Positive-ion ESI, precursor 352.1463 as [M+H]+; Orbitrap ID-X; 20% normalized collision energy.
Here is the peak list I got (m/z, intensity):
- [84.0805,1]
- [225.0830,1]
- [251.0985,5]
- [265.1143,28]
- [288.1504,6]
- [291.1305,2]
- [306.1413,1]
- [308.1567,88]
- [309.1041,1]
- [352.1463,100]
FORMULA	C17H19F2N3O3
FRAGMENTS	308.1567 C16H20F2N3O+; 288.1504 C16H19FN3O+; 265.1143 C14H15F2N2O+; 251.0985 C13H13F2N2O+
CLASS	Quinolines and derivatives / Quinoline carboxylic acids
SMILES	N1CCN(c2c(F)cc3c(=O)c(C(=O)O)cn(CC)c3c2F)CC1C
NAME	lomefloxacin
